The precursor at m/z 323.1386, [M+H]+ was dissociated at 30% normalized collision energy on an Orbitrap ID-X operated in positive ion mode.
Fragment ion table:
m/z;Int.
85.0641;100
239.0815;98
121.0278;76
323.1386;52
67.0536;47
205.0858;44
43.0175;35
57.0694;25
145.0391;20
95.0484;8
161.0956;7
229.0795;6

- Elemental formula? C19H18N2O3
- SMILES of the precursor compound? N#Cc1ccccc1NC(=O)c1ccc(OCC2CCCO2)cc1
